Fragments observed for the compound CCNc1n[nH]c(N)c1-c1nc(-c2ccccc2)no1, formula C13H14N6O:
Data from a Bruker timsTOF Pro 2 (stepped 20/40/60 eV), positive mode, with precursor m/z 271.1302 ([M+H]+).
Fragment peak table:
- S (>30%): 125.0467,135.0675,153.0781,243.0993,271.1308
- M (5-30%): 80.0498,81.0453,83.0608,93.0456,107.0612,108.0578,111.0672,124.0388,151.0624,226.0725,242.0917,254.1042
- W (<5%): 109.0518,125.0832,150.0418
Ion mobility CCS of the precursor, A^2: 167.4
